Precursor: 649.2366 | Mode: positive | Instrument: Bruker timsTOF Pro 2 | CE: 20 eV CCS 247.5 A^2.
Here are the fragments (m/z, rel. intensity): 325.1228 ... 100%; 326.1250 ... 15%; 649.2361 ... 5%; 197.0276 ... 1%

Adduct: [2M+H]+
Neutral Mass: 324.1144
Precursor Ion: C30H41N4O8S2+
Formula: C15H20N2O4S
Rdbe: 7
Groups: lactam, sulfonamide, benzene ring
Smiles: CC1NC(=O)CCC1NS(=O)(=O)c1ccc2c(c1)CCCO2
Name: N-(2-methyl-6-oxopiperidin-3-yl)-3,4-dihydro-2H-1-benzopyran-6-sulfonamide
